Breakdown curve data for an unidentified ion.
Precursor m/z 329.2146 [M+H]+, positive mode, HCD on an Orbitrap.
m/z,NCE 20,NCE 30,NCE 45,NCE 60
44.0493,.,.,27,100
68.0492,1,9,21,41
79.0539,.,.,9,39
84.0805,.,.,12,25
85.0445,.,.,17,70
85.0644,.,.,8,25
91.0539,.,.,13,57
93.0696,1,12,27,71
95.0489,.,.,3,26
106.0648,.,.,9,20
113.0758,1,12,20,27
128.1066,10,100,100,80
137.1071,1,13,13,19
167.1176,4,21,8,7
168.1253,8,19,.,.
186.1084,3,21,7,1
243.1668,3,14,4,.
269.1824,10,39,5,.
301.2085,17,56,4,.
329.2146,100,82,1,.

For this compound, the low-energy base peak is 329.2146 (C16H27F2N4O+) and the high-energy base peak is 44.0493 (C2H6N+).
Question: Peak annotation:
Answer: 128.1066 C7H14NO+; 113.0758 C7H10F+; 95.0489 C6H7O+; 93.0696 C7H9+; 91.0539 C7H7+; 85.0644 C5H9O+; 85.0445 C5H6F+; 84.0805 C5H10N+
Question: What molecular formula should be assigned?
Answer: C16H26F2N4O
Question: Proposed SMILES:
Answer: COC1CCN(Cc2cn(CCC3CCCC3(F)F)nn2)CC1
